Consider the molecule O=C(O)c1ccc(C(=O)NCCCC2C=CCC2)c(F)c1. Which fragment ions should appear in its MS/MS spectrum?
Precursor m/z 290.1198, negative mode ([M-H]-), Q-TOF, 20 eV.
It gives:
strong (>30%): 226.1245 [C12H17FNO2-] 246.1305 [C15H17FNO-] 290.1210 [C16H17FNO3-]
medium (5-30%): 95.0308 [C6H4F-] 117.0220 [C7H3NO-]
weak (<5%): 146.0610 [C9H8NO-] 198.1284 [C14H16N-]
Ion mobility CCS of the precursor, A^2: 182.5
